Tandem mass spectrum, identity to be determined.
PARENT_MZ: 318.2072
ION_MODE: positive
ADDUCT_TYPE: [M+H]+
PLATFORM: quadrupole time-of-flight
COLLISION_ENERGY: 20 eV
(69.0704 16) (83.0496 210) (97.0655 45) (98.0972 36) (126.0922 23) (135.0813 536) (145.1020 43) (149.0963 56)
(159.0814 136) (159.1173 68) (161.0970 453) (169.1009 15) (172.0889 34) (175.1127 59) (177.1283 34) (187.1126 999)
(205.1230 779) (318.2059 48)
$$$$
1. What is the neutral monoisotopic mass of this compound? 317.1991
2. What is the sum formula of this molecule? C19H27NO3
3. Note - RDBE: 7
4. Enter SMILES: Cc1ccc(CNC(=O)C2CCCC2)c(OCC2CCOC2)c1
